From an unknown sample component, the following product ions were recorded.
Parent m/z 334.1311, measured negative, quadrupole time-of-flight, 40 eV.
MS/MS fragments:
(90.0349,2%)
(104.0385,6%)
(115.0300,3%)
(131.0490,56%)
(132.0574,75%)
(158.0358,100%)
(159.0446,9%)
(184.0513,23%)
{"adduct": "[M-H]-", "precursor_ion": "C18H16N5O2-", "formula": "C18H17N5O2", "rdbe": "13", "smiles": "c1nnnn1-c1cccc(NC(=O)C2CC2c2cccc(OC)c2)c1"}
